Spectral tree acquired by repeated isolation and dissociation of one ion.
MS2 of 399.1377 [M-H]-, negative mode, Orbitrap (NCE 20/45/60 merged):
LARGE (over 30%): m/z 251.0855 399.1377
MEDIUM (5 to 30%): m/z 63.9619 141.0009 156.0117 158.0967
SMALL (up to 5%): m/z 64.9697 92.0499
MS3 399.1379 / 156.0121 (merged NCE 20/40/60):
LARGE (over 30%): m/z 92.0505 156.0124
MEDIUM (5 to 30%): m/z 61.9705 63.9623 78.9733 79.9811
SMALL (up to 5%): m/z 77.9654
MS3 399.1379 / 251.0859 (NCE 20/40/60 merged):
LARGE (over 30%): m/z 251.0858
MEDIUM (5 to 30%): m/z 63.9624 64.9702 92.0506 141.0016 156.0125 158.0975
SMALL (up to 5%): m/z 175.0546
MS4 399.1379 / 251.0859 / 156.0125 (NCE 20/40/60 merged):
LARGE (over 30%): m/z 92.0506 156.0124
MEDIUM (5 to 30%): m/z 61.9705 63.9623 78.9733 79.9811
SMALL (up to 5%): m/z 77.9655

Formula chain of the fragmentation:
C21H23N2O4S-, minus C15H17NO2 gives C6H6NO2S-
C21H23N2O4S-, minus C9H8O2 gives C12H15N2O2S-, minus C6H9N gives C6H6NO2S-
1. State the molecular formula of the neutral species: C21H24N2O4S
2. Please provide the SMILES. COc1cccc(CC(=O)N2CC3CC2CC3NS(=O)(=O)c2ccccc2)c1
